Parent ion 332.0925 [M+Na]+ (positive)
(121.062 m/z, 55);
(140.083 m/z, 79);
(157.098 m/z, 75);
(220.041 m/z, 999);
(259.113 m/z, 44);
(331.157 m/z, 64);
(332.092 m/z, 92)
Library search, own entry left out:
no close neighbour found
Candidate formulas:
C15H19NO4S (-0.6 ppm), C10H20ClN5O2S (+2.1 ppm), C16H20FNS2 (+3.8 ppm), C16H15N5S (-5.0 ppm), C11H15N7O2S (+8.0 ppm); 41 CHNOPSFCl formulas within 10 ppm
What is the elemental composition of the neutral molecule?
C15H19NO4S
Can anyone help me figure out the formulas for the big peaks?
220.041 C9H11NNaO2S+; 121.062 C6H10NaO+
Molecular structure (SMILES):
CC(NS(=O)(=O)c1ccc2c(c1)CCC2)(C(=O)O)C1CC1
Which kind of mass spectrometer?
Bruker timsTOF Pro 2
Collision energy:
20 eV
CCS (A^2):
179.3
